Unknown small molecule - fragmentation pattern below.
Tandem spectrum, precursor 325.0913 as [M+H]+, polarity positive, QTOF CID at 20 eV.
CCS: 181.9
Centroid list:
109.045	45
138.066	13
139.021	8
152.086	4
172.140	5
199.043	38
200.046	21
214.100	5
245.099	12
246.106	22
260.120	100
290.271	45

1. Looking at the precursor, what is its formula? C16H18FO4S+
2. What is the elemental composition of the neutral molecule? C16H17FO4S
3. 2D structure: COc1cc(C)c(S(=O)(=O)Cc2ccccc2F)cc1OC
